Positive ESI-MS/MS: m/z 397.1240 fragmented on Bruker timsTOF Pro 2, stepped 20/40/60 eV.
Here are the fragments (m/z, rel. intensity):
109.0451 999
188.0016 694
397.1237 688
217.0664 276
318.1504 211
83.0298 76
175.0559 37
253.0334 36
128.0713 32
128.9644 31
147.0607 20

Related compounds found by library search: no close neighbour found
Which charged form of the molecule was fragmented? [M+H]+
Formulas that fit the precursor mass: C18H21FN2O5S (+3.0 ppm), C11H18F2N8O4S (+6.9 ppm), C13H26ClFO10 (-7.9 ppm); 175 CHNOPSFCl formulas within 10 ppm
Composition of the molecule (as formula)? C18H21FN2O5S
Identity: N-[(3-fluorophenyl)methyl]-2-methyl-N-[(oxolan-2-yl)methyl]-5-sulfamoylfuran-3-carboxamide
Best-matching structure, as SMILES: c1(CN(CC2CCCO2)C(=O)c2cc(S(N)(=O)=O)oc2C)cccc(F)c1
